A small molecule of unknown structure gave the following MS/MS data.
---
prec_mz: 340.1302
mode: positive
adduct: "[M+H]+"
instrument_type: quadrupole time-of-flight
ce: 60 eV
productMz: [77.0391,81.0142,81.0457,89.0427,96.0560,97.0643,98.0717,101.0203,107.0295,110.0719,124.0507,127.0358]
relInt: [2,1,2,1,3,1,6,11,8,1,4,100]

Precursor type [M+H]+; M(neutral) = 340.1302 - 1.0073 = 339.1229 Da.
My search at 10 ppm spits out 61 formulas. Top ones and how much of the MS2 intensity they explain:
C13H20F3N3O2S +0.3 ppm, 100%
C15H18FN3O5 -0.4 ppm, 99%
C11H14F5N7 -0.5 ppm, 99%
C14H24F2NO2PS -1.2 ppm, 100%
C16H19F2N3OS +3.6 ppm, 100%
Fragment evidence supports C16H19F2N3OS and C13H20F3N3O2S equally; accepted formula C16H19F2N3OS at +3.6 ppm with RDBE 8.
Assign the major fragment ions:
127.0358 C7H5F2+, loss of C9H15N3OS
124.0507 C5H6N3O+, loss of C11H14F2S
107.0295 C7H4F+, loss of C9H16FN3OS
98.0717 C4H8N3+, loss of C12H12F2OS
Substructure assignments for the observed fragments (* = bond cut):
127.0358 *Cc1cc(F)ccc1F
124.0507 *C(=O)Nc1c(C)cnn1*
98.0717 *Nc1c(C)cnn1*
The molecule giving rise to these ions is c1(NC(=O)C(CC)SC)c(C)cnn1Cc1cc(F)ccc1F (C16H19F2N3OS).
